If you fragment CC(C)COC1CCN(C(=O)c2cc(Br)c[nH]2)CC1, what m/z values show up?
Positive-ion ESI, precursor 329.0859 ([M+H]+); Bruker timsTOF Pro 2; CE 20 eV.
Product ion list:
84.0812 (78) [C5H10N+] 110.0613 (16) [C6H8NO+] 158.1551 (100) [C9H20NO+] 255.0134 (61) [C10H12BrN2O+] 329.0844 (17)
Ion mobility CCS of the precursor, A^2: 173.3
